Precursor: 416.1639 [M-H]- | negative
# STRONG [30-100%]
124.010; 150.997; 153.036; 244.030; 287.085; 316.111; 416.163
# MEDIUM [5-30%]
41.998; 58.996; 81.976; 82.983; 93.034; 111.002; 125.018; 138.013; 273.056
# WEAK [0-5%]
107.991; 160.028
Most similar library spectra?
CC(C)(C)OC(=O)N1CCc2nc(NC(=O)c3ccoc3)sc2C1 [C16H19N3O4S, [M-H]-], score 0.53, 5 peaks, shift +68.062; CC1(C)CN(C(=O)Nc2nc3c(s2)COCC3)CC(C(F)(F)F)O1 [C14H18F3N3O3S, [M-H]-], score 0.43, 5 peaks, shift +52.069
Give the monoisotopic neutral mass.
417.1722
Formula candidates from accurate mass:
C13H31N5O6S2 (-1.0 ppm), C11H25F2N9O4S (-1.6 ppm), C21H27N3O4S (-2.5 ppm); 68 CHNOPSFCl formulas within 5 ppm
Molecular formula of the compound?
C21H27N3O4S
Determine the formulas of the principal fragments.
316.111 C16H18N3O2S-; 287.085 C15H15N2O2S-; 244.030 C12H8N2O2S-; 153.036 C6H7N3S-; 150.997 C6H3N2OS-
Best-matching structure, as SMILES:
O=C(Nc1nc2c(s1)CN(C(=O)OC(C)(C)C)CC2)c1ccc(OC(C)C)cc1
Which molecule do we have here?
autogramin-2
Instrument:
Orbitrap ID-X, MSn scans merged into one pseudo-MS2
CE:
NCE 20/40/45/60 merged
